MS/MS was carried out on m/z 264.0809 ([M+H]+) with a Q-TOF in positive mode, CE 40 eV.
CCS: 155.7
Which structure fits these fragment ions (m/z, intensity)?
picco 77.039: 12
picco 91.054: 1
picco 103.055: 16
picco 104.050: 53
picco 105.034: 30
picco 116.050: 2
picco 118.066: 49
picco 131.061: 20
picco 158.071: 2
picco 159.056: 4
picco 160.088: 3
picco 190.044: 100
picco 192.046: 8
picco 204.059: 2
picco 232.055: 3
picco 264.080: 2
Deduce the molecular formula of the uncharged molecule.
C12H13N3O2S
Elucidated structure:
C(=O)(CSc1nnc(-c2ccccc2)n1C)OC
